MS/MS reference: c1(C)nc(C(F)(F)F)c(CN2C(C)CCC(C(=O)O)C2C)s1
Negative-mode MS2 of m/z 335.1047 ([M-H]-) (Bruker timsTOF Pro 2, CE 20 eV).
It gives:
Mass,height,label
124.9681,9,
156.1033,21,C8H14NO2-
165.9947,76,C5H3F3NS-
168.1031,4,C9H14NO2-
231.0963,13,C13H15N2S-
251.1029,9,C13H16FN2S-
291.1153,6,C13H18F3N2S-
295.0926,15,C14H16FN2O2S-
315.0989,39,C14H17F2N2O2S-
335.1057,100,C14H18F3N2O2S-
